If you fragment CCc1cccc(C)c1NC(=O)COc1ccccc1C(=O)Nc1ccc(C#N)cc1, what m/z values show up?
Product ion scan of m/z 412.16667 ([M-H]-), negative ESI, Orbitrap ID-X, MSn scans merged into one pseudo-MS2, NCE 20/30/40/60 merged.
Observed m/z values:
117.04531;100, 237.06586;78, 133.02880;10, 90.03459;3, 412.16431;2, 66.03462;2
